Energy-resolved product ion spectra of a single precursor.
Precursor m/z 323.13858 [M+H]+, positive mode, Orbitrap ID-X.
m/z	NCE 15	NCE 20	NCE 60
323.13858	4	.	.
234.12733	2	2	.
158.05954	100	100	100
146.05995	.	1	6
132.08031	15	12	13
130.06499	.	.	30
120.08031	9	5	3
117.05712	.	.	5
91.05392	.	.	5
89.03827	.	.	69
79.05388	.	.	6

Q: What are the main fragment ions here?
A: 158.05954 C10H8NO+; 132.08031 C9H10N+; 130.06499 C9H8N+; 89.03827 C7H5+
Q: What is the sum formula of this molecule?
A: C19H18N2O3
Q: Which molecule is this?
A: EiM08-36801
Q: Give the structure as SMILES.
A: Cn1c(C(=O)NC(Cc2ccccc2)C(=O)O)cc2ccccc21
